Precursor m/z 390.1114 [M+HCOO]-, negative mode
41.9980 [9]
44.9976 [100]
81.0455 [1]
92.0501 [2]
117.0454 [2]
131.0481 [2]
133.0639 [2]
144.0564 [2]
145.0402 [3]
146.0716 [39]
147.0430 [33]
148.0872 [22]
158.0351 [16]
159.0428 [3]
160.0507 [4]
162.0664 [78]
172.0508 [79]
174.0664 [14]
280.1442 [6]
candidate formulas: C10H22ClFN5O3P (-0.2 ppm), C18H20NO4P (+0.6 ppm), C16H21ClFNO4 (-3.2 ppm), C13H20F4NO3P (+4.4 ppm), C17H19N3O3S (-4.4 ppm); 36 CHNOPSFCl formulas within 5 ppm
formula: C17H19N3O3S
precursor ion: C18H20N3O5S-
fragments: 280.1442 C17H18N3O-, 174.0664 C9H8N3O-, 148.0872 C8H10N3-, 146.0716 C8H8N3-, 41.9980 CNO-
rdbe: 10
smiles: CC(C(=O)Nc1ccc2c(c1)N(C)S(=O)(=O)N2C)c1ccccc1
instrument: Orbitrap ID-X
collision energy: NCE 60
